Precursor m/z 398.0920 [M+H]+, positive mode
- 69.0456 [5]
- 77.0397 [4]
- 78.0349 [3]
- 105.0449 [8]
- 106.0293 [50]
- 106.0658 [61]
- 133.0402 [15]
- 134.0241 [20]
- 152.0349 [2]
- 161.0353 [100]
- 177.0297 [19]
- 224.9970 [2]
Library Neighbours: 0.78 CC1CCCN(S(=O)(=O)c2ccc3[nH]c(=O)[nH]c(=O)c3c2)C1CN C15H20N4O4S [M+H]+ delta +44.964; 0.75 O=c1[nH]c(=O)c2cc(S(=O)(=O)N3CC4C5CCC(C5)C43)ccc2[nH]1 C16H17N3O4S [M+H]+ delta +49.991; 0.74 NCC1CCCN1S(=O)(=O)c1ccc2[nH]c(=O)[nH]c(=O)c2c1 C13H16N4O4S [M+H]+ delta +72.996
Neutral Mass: 397.0845
Formula: C18H15N5O4S
Precursor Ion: C18H16N5O4S+
Smiles: O=c1[nH]c(=O)c2cc(S(=O)(=O)Nc3ccc(Cn4ccnc4)cc3)ccc2[nH]1
Instrument: Bruker timsTOF Pro 2
Collision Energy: 60 eV
Ccs: 187.6
